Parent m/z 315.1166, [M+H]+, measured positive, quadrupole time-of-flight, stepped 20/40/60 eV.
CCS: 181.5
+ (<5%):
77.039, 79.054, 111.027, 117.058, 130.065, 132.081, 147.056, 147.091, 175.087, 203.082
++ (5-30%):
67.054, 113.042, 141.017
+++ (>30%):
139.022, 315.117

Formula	C17H18N2O2S
Diagnostic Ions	77.039 = phenyl
Smiles	Cc1cc(C(=O)Nc2ccc3c(c2)CCCC(=O)N3)sc1C
